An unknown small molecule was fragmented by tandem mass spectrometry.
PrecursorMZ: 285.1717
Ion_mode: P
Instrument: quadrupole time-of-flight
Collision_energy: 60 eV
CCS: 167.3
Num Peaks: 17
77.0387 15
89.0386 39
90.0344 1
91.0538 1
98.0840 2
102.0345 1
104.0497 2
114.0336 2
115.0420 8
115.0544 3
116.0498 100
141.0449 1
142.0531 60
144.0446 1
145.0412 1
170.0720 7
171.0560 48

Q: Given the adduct [M+H]+, what is the neutral mass? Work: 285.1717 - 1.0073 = 284.1644 Da.
Mass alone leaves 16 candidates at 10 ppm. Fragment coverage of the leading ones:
C13H21FN4O2 -1.5 ppm, 24%
C16H20N4O +2.5 ppm, 98%
C14H25N2O2P -3.3 ppm, 21%
C8H24N6O3S +4.8 ppm, 25%
C9H17FN10 +7.9 ppm, 82%
Best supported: C16H20N4O, mass error +2.5 ppm, RDBE 9.
Interpreting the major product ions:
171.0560 C10H7N2O+, loss of C6H14N2
170.0720 C10H8N3+, loss of C6H13NO
142.0531 C9H6N2+, loss of C7H15N2O
77.0387 C6H5+, loss of C10H16N4O; phenyl
Candidate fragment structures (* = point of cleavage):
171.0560 *C(=O)c1ccn(-c2ccccc2)n1
142.0531 *c1ccn(-c2ccccc2)n1
77.0387 *c1ccccc1
Result: 2,4-dimethyl-1-(1-phenyl-1H-pyrazole-3-carbonyl)piperazine | C16H20N4O | CC1CN(C)CCN1C(=O)c1ccn(-c2ccccc2)n1
Spatial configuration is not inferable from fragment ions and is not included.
